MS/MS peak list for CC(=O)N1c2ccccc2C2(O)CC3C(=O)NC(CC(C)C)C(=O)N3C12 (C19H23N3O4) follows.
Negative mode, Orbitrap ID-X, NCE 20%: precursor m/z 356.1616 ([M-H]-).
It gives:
>30% at m/z 181.098 356.160.
5-30% at m/z 183.113 314.150.
